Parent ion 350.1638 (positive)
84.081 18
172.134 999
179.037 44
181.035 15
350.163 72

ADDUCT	[M+H]+
NEUTRAL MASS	349.1557
CANDIDATE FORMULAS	C11H23F4N5OS (+1.7 ppm), C18H24ClN3O2 (+2.3 ppm), C13H24FN5O3S (-5.3 ppm), C14H28N3O3PS (-6.8 ppm), C11H23N7O4S (+9.5 ppm); 52 CHNOPSFCl formulas within 10 ppm
FORMULA	C18H24ClN3O2
SMILES	CCOCC(O)CN1CCCC1c1nc(-c2ccc(Cl)cc2)c[nH]1
INSTRUMENT	Bruker timsTOF Pro 2
COLLISION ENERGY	20 eV
CCS	188.3
